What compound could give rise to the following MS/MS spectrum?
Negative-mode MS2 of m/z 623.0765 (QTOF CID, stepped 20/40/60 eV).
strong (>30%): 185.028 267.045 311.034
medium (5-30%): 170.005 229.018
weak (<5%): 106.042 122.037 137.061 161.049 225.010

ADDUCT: [2M-H]-
NEUTRAL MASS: 312.0416
PRECURSOR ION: C24H23N4O12S2-
FRAGMENTS: 311.034 C12H11N2O6S-; 267.045 C11H11N2O4S-; 229.018 C9H9O5S-; 185.028 C8H9O3S-
FORMULA: C12H12N2O6S
RDBE: 8
GROUPS: carboxylic acid, methoxy, aniline nitrogen, sulfonamide, benzene ring
SMILES: COc1ccc(S(=O)(=O)Nc2cnoc2)cc1CC(=O)O
